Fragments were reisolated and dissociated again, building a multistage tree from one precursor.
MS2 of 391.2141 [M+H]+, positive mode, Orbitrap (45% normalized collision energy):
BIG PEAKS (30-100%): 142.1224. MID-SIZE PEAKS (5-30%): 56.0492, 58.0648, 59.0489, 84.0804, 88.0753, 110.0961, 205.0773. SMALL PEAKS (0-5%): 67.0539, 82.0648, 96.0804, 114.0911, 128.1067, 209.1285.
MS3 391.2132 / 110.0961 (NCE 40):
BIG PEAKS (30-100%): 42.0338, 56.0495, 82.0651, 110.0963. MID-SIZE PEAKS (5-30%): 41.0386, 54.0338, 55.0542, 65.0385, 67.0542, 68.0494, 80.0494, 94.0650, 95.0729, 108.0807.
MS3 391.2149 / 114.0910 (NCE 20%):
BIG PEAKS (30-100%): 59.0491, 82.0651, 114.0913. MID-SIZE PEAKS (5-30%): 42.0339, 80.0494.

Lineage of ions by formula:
C20H28FN4O3+, minus C13H16FN3O3 gives C7H12N+
C20H28FN4O3+, minus C14H16FN3O2 gives C6H12NO+
{"formula": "C20H27FN4O3", "smiles": "COCCN1CCCC1CNC(=O)CCc1nc(-c2ccc(C)c(F)c2)no1"}
